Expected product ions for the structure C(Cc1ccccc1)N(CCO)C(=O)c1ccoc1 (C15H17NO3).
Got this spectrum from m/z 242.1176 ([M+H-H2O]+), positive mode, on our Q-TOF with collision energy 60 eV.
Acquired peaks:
dominant: 79.0545; 77.0388
intermediate: 105.0701; 103.0538; 95.0132
minor: 107.0750
CCS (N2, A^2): 147.8
